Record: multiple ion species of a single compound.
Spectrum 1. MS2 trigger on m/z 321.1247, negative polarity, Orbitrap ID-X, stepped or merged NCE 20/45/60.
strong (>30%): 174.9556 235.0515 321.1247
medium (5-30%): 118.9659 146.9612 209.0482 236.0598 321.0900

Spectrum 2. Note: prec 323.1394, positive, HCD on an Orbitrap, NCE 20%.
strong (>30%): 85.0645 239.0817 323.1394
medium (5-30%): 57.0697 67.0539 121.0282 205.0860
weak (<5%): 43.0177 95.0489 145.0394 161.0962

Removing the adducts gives 322.1320 from 321.1247 as [M-H]-, 322.1321 from 323.1394 as [M+H]+.
{"formula": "C19H18N2O3", "fragments": "from the [M-H]- precursor, 236.0598 C14H8N2O2-, 235.0515 C14H7N2O2-, 209.0482 C13H7NO2-", "smiles": "N#Cc1ccccc1NC(=O)c1ccc(OCC2CCCO2)cc1"}
